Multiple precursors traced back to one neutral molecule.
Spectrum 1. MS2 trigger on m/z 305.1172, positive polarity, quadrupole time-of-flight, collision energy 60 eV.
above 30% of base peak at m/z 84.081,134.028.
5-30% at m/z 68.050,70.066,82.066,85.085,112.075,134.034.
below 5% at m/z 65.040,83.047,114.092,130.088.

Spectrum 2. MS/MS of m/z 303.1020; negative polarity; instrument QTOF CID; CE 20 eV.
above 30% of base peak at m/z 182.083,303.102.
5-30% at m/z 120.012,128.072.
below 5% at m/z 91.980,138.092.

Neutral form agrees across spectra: 304.1099 from 305.1172 as [M+H]+, 304.1093 from 303.1020 as [M-H]-.
1. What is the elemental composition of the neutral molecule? C12H20N2O5S
2. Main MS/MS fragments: from the [M+H]+ precursor, 134.028 C4H8NO2S+; 112.075 C6H10NO+; 84.081 C5H10N+; 82.066 C5H8N+; 70.066 C4H8N+
3. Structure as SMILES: CC1(C(=O)O)CCN(C(=O)CCN2CCCS2(=O)=O)C1
